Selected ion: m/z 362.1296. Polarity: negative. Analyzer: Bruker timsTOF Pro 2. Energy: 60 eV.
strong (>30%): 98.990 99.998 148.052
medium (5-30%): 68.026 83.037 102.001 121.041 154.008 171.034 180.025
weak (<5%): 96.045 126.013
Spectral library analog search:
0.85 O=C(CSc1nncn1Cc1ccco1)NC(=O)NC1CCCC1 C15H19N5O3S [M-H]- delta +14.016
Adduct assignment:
[M-H]-
Possible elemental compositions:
C16H21N5O3S (+1.0 ppm), C14H23F2N5S2 (+1.6 ppm), C18H22ClF4N (-2.2 ppm), C22H22NO2P (-5.3 ppm); 83 CHNOPSFCl formulas within 10 ppm
Predicted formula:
C16H21N5O3S
Ion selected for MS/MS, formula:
C16H20N5O3S-
Assign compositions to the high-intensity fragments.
180.025 C7H6N3OS-; 148.052 C7H6N3O-; 99.998 C2H2N3S-
Enter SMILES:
CC(Sc1nncn1Cc1ccco1)C(=O)NC(=O)NC1CCCC1
